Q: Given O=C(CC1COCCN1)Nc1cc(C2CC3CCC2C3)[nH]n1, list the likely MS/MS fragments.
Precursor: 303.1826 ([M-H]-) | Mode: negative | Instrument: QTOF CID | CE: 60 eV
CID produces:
96.0546	72
108.0564	82 <C5H6N3->
147.0428	47
176.1199	1000 <C10H14N3->
214.1351	54 <C13H16N3->
